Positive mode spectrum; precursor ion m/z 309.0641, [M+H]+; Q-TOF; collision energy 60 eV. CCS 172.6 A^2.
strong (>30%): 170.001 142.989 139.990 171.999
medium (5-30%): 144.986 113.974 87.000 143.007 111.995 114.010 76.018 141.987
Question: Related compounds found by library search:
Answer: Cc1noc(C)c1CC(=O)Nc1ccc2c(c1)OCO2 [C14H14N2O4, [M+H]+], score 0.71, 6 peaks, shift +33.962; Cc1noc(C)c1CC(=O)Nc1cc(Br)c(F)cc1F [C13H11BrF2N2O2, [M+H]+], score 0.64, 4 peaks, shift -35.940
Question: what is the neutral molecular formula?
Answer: C14H13ClN2O4
Question: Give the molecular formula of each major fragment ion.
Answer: 170.001 C7H5ClNO2+; 142.989 C6H4ClO2+; 139.990 C6H3ClNO+
Question: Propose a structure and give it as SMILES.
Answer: Cc1noc(C)c1CC(=O)Nc1cc2c(cc1Cl)OCO2
